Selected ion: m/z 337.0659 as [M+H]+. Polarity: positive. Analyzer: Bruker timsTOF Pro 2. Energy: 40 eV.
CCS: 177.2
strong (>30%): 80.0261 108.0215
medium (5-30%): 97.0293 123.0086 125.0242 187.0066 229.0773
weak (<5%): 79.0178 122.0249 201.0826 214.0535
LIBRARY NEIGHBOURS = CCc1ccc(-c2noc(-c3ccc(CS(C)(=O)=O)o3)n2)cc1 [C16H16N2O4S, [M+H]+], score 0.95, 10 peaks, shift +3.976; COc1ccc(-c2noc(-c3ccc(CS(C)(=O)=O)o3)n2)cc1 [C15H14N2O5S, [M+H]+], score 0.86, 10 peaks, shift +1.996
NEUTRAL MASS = 336.0580
FORMULA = C15H13FN2O4S
FRAGMENTS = 229.0773 C13H10FN2O+, 80.0261 C5H4O+
RDBE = 10
SMILES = Cc1cc(-c2noc(-c3ccc(CS(C)(=O)=O)o3)n2)ccc1F
NAME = 3-(4-fluoro-3-methylphenyl)-5-[5-(methanesulfonylmethyl)furan-2-yl]-1,2,4-oxadiazole
